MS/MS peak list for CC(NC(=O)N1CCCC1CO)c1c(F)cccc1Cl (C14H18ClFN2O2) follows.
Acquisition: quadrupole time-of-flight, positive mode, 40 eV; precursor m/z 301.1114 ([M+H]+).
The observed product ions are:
HIGH (>30%):
84.081 [C5H10N+], 102.092 [C5H12NO+]
MID (5-30%):
67.055 [C5H7+], 85.065 [C5H9O+], 101.039 [C8H5+], 121.045 [C8H6F+], 137.016 [C8H6Cl+], 157.022 [C8H7ClF+]
LOW (<5%):
82.066 [C5H8N+], 102.047 [C8H6+]
Ion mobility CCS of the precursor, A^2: 167.1
